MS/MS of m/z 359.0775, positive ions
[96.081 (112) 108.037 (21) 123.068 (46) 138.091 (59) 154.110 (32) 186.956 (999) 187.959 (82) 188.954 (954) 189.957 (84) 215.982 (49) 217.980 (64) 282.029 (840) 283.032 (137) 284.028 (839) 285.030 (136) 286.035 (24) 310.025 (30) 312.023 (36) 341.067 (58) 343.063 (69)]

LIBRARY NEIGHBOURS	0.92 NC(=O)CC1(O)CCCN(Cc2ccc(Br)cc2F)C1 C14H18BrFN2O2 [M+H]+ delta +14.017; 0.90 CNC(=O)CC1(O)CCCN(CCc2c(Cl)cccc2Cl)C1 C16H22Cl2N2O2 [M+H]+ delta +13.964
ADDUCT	[M+H]+
FORMULA	C15H20BrFN2O2
NAME	2-{1-[(2-bromo-3-fluorophenyl)methyl]-3-hydroxypiperidin-3-yl}-N-methylacetamide
SMILES	CNC(=O)CC1(O)CCCN(Cc2cccc(F)c2Br)C1
INSTRUMENT	Bruker timsTOF Pro 2
COLLISION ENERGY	40 eV
CCS	171.4
